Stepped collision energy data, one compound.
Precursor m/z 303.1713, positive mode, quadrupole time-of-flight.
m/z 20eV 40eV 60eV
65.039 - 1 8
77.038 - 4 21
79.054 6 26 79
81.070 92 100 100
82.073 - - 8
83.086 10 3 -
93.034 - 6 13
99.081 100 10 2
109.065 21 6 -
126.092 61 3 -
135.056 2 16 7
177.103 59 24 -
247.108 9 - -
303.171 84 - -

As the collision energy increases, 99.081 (C6H11O+) gives way to 81.070 (C6H9+) as the dominant ion.
adduct	[M+H]+
fragments	177.103 C10H13N2O+, 135.056 C7H7N2O+, 109.065 C7H9O+, 99.081 C6H11O+, 93.034 C6H5O+, 83.086 C6H11+, 81.070 C6H9+, 79.054 C6H7+
formula	C17H22N2O3
smiles	CCCOc1cccc(-c2noc(C3CCC(C)(C)O3)n2)c1
